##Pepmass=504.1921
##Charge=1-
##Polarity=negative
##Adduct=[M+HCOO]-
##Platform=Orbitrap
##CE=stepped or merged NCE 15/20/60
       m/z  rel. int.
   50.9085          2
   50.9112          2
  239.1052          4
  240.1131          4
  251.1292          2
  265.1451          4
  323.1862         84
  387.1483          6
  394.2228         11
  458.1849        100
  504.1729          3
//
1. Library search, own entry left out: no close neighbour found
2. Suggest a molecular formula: C22H29N5O4S
3. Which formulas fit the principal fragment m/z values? 458.1849 C22H28N5O4S-, 387.1483 C19H23N4O3S-
4. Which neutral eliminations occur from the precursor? CH2O2 (formic acid from the adduct) to 458.1849
5. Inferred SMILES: CCNC(=O)Nc1ccc(-c2nc(N3CCOCC3C)c3c(n2)C(C)(C)S(=O)(=O)C3)cc1
